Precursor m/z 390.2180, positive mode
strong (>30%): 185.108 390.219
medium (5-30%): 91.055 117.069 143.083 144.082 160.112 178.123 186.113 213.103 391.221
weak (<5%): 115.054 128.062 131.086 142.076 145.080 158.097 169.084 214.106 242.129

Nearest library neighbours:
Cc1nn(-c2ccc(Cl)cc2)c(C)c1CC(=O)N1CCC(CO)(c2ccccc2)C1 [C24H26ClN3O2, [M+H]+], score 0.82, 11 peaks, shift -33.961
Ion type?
[M+H]+
Predicted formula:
C24H27N3O2
Identify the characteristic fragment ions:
91.055 = benzyl/tropylium
Give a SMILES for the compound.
Cc1cc(C)n(-c2ccc(CC(=O)N3CCC(CO)(c4ccccc4)C3)cc2)n1
Instrument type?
Bruker timsTOF Pro 2
CE:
stepped 20/40/60 eV
Collision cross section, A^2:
193.9
